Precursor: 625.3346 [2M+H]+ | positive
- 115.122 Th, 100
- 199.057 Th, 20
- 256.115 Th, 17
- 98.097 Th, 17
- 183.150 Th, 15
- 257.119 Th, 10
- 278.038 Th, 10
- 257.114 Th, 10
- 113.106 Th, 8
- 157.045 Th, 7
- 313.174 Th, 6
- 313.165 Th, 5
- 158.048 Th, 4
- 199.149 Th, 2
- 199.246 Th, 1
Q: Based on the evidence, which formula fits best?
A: C16H22F2N2O2
Q: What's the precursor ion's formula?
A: C32H45F4N4O4+
Q: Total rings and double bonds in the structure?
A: 6
Q: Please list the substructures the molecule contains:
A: amide, secondary amine, benzene ring, piperazine, aryl fluoride
Q: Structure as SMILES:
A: CC1CN(C(=O)CCCOc2ccc(F)cc2F)CC(C)N1
Q: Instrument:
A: Bruker timsTOF Pro 2
Q: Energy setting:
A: 60 eV
Q: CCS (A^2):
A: 243.4
